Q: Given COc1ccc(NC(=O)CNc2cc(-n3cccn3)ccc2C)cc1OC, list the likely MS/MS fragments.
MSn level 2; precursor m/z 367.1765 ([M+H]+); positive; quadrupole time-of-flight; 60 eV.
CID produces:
abundant (above 30% of base peak):
186.103, 158.084, 157.076, 171.079, 159.091, 130.066, 117.058, 131.073
